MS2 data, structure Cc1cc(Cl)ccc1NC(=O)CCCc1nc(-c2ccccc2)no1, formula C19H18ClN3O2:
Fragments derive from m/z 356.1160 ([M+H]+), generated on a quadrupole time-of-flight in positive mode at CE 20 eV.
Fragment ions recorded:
356.117  139 [C19H19ClN3O2+],
238.063  340,
215.082  1000 [C12H11N2O2+],
210.068  159 [C11H13ClNO+],
187.087  405 [C11H11N2O+],
173.072  390 [C10H9N2O+],
119.061  150 [C7H7N2+]
